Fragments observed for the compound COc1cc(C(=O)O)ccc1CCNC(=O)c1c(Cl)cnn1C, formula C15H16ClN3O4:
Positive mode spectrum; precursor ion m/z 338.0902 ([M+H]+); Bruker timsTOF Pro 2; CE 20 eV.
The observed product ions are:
135.0814=3,
143.0012=22,
149.0601=7,
161.0603=44,
178.0870=3,
179.0708=100,
320.0805=67,
338.0910=25
